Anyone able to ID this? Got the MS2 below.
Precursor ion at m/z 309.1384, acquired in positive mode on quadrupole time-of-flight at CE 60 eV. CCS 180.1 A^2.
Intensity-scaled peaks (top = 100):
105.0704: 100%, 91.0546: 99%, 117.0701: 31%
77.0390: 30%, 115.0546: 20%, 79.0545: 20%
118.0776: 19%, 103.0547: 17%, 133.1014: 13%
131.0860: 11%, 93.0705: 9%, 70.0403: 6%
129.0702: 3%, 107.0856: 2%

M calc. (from [M+H]+): 309.1384 - 1.0073 = 308.1311 Da
Accurate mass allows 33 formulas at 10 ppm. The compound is C14H20N4O2S (+1.4 ppm, 7 rings plus double bonds).
Taking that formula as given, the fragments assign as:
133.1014 C10H13+, loss of C4H8N4O2S
131.0860 C10H11+, loss of C4H10N4O2S
118.0776 C9H10+, loss of C5H11N4O2S
117.0701 C9H9+, loss of C5H12N4O2S
115.0546 C9H7+, loss of C5H14N4O2S
79.0545 C6H7+, loss of C8H14N4O2S
77.0390 C6H5+, loss of C8H16N4O2S; phenyl
Substructure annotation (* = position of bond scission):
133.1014 *c1ccc(C(C)(C)C)cc1
131.0860 *c1ccc(C(C)(C)C)cc1
79.0545 *c1ccc(*)cc1
77.0390 *c1ccc(*)cc1
Structure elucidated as CC(C)(C)c1ccc(S(=O)(=O)NCCn2cnnc2)cc1; its formula is C14H20N4O2S.
